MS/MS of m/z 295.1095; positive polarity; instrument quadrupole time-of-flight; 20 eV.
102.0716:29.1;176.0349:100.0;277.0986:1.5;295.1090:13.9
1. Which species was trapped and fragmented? [M+H]+
2. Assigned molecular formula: C14H15FN2O4
3. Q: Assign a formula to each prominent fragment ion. 102.0716 C5H9FN+
4. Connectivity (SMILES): O=C1COc2ccc(C(=O)N3CC(F)CC3CO)cc2N1
5. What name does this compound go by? 6-[(2S,4S)-4-fluoro-2-(hydroxymethyl)pyrrolidine-1-carbonyl]-3,4-dihydro-2H-1,4-benzoxazin-3-one
